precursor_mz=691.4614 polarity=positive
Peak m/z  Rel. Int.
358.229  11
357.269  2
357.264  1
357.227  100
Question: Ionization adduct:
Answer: [2M+Na]+
Question: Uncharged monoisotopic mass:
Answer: 334.2369
Question: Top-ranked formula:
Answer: C18H30N4O2
Question: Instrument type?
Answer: Bruker timsTOF Pro 2
Question: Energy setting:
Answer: 40 eV
Question: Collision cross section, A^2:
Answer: 276.2
